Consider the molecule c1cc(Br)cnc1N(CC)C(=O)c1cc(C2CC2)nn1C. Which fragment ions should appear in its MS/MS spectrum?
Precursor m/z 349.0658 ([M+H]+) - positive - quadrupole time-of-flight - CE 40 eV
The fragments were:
198.9505	71	C6H4BrN2O+
155.9446	29	C5H3BrN+
149.0713	100	C8H9N2O+
148.0876	27	C8H10N3+
121.0760	19	C7H9N2+
80.0493	12	C5H6N+
CCS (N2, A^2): 172.2
